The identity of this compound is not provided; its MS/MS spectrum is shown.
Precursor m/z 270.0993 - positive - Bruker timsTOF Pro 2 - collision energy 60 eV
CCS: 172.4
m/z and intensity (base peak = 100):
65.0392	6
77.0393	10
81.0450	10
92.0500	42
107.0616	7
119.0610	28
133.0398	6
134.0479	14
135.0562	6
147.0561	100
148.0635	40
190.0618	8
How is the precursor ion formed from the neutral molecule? [M+H]+
Molecular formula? C13H11N5O2
Top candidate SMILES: O=C(NCc1ccc2[nH]c(=O)[nH]c2c1)c1cnccn1
